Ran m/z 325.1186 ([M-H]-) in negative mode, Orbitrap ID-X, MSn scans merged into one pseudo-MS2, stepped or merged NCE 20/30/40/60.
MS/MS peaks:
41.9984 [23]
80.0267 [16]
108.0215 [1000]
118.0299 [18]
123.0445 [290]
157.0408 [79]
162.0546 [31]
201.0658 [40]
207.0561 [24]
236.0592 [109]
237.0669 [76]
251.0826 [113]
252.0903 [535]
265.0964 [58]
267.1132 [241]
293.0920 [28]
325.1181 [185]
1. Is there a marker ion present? 41.9984 = cyanate
2. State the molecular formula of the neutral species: C18H18N2O4
3. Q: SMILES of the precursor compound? c12ccc(NC(=O)COc3ccccc3OC)cc1CC(=O)N2C
